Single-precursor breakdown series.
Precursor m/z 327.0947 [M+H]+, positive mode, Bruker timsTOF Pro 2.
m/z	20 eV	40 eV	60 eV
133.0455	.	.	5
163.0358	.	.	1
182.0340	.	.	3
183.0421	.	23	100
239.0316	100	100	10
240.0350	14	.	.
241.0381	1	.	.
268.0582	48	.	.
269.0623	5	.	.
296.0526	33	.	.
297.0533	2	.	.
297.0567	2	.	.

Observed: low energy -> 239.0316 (C12H6F3O2+) base peak; high energy -> 183.0421 (C10H6F3+) base peak.
FRAGMENTS: 296.0526 C14H9F3NO3+; 268.0582 C13H9F3NO2+; 239.0316 C12H6F3O2+; 183.0421 C10H6F3+
FORMULA: C15H13F3N2O3
SMILES: CNC(=O)CNC(=O)c1ccc(-c2cccc(C(F)(F)F)c2)o1
NAME: N-methyl-2-({5-[3-(trifluoromethyl)phenyl]furan-2-yl}formamido)acetamide
